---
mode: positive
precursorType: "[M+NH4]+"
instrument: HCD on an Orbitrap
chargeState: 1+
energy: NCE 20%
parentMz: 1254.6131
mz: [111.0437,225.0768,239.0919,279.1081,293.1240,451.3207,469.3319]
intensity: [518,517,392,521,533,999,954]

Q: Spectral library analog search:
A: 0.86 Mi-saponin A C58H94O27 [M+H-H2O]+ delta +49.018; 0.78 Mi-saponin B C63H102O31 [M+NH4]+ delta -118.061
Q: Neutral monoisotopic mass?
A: 1236.5775
Q: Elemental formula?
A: C58H92O28
Q: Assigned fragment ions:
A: 293.1240 C12H21O8+, 279.1081 C11H19O8+, 111.0437 C6H7O2+
Q: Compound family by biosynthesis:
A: Terpenoids / Triterpenoids / Oleanane triterpenoids
Q: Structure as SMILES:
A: CC1OC(OC2C(O)COC(OC3C(C)OC(OC4C(OC(=O)C56CCC(C)(C)CC5C5=CCC7C8(C)CC(O)C(OC9OC(C(=O)O)C(O)C(O)C9O)C(C)(CO)C8C(O)CC7(C)C5(C)CC6)OCC(O)C4O)C(O)C3O)C2O)C(O)C(O)C1O
Q: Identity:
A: Butyroside C
